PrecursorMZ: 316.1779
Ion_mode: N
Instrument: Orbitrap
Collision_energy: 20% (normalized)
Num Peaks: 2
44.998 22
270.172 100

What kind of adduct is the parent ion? [M+HCOO]-. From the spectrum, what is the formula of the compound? C15H21N5. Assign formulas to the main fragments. 270.172 C15H20N5-. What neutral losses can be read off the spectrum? CH2O2 (formic acid from the adduct) to 270.172. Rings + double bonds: 8. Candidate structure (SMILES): CCc1cc(N2CCC(c3ncc[nH]3)CC2)nc(C)n1.
